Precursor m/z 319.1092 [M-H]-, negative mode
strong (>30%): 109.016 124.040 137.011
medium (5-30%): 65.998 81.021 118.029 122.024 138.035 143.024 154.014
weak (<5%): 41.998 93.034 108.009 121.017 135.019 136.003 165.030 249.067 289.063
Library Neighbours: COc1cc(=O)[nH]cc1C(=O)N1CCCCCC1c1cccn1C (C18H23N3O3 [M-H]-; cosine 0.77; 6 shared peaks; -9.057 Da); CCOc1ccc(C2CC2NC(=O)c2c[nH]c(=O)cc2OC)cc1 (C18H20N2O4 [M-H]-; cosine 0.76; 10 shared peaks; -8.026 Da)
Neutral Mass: 320.1172
Formula: C16H17FN2O4
Smiles: COc1ccc(C(C)NC(=O)c2c[nH]c(=O)cc2OC)cc1F
Instrument: Orbitrap ID-X
Collision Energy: NCE 45
